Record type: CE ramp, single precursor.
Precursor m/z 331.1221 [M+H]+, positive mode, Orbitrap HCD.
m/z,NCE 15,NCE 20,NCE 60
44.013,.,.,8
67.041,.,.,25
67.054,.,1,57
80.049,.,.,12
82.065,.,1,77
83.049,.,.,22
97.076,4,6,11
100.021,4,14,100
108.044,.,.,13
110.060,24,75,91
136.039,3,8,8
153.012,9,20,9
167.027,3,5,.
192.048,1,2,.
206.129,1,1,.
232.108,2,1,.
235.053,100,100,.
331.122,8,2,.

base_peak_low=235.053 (C11H11N2O2S+); base_peak_high=100.021 (C4H6NS+)
- Elemental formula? C16H18N4O2S
- Predicted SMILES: c1c(C)nn(C(CNC(=O)Nc2cccs2)c2ccco2)c1C
